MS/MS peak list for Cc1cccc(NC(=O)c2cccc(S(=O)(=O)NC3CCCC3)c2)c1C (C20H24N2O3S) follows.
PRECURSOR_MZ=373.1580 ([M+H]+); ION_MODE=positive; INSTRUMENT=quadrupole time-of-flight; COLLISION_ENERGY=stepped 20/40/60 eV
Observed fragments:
peakList = [(373.1588, 999), (305.0960, 720), (224.1076, 130), (198.0918, 137), (184.0763, 141), (184.0073, 561), (170.0605, 442), (105.0340, 284)]
CCS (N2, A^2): 199.5
